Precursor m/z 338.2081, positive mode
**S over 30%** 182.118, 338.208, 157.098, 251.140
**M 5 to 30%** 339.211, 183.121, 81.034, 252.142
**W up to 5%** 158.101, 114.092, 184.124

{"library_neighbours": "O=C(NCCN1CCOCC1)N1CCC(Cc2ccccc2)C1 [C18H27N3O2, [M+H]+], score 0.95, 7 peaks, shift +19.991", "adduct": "[M+H]+", "formula": "C17H27N3O4", "rdbe": "6", "smiles": "C1COCCN1CCNC(=O)N(Cc1ccco1)CC1CCCO1", "name": "3-[(furan-2-yl)methyl]-1-[2-(morpholin-4-yl)ethyl]-3-[(oxolan-2-yl)methyl]urea", "instrument": "Bruker timsTOF Pro 2", "collision_energy": "20 eV", "ccs": "179.2"}
